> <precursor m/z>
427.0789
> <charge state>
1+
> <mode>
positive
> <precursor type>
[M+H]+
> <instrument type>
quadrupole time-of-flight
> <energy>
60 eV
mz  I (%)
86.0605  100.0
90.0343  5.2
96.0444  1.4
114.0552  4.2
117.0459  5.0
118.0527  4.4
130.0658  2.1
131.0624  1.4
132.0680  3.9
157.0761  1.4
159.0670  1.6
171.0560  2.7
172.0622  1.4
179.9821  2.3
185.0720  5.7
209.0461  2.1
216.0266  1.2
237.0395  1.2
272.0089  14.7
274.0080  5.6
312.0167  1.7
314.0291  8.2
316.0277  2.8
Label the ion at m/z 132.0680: C8H8N2+. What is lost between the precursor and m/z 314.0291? C2H8FNO3. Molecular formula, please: C18H14ClF3N4O3. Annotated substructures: amide, benzene ring, pyridine, trifluoromethyl, aryl chloride. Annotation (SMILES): NC(=O)CCCc1nc(-c2ccc(Oc3ncc(C(F)(F)F)cc3Cl)cc2)no1.
